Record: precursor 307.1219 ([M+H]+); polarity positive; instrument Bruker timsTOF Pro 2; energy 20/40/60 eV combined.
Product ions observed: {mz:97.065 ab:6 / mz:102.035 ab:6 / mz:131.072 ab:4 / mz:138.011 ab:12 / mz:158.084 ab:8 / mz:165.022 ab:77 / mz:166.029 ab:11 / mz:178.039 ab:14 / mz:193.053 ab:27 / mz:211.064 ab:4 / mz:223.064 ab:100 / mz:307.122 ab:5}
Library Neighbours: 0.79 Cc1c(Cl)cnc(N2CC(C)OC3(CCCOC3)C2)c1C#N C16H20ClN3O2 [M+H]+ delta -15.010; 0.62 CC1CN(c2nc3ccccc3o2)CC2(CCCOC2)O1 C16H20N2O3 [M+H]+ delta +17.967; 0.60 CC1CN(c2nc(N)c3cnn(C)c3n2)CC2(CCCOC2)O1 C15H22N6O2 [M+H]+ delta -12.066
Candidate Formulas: C13H20ClFN2O3 (-0.1 ppm), C16H19ClN2O2 (+3.7 ppm), C10H21ClF2N2O4 (-3.8 ppm), C11H20Cl2N6 (+6.4 ppm), C9H16ClFN8O (+8.7 ppm); 44 CHNOPSFCl formulas within 10 ppm
Formula: C16H19ClN2O2
Fragments: 223.064 C11H12ClN2O+; 211.064 C10H12ClN2O+; 193.053 C10H10ClN2+; 165.022 C8H6ClN2+; 158.084 C10H10N2+; 138.011 C7H5ClN+; 102.035 C7H4N+; 97.065 C6H9O+
Smiles: CC1CN(c2c(Cl)cccc2C#N)CC2(CCCOC2)O1
